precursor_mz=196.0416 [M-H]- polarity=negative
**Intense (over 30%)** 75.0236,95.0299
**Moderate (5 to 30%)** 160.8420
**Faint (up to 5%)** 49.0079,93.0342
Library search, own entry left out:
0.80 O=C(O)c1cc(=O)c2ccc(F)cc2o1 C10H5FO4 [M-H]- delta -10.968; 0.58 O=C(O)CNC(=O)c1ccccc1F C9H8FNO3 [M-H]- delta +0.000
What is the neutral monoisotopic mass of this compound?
197.0488
Formulas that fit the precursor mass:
C9H8FNO3 (+0.3 ppm), C6H13Cl2N3 (+1.1 ppm), C7H10F3NS (+1.4 ppm), C5H7N7S (+2.6 ppm), C4H9ClFN5O (+4.6 ppm)
Which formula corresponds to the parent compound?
C9H8FNO3
Assign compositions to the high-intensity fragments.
95.0299 C6H4F-; 75.0236 C6H3-
Which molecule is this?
(3-Fluoro-benzoylamino)-acetic acid
Which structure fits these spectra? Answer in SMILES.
O=C(O)CNC(=O)c1cccc(F)c1
MS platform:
Orbitrap ID-X
Which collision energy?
NCE 60
